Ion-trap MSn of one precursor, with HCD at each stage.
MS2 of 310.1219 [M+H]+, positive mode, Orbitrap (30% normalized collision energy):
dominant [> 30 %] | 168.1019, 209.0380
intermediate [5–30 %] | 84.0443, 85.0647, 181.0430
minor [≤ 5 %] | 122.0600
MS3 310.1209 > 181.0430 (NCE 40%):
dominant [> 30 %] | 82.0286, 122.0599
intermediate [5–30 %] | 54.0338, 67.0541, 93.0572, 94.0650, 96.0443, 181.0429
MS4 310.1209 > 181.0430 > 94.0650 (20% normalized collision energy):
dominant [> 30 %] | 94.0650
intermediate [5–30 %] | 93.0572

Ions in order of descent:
C14H20N3O3S+ -(C6H11NO2)-> C8H9N2OS+ -(C2HNOS)-> C6H8N+
Q: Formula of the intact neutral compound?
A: C14H19N3O3S
Q: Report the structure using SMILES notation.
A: Cc1cnc2n(c1=O)C(CC(=O)NCC1CCCO1)CS2
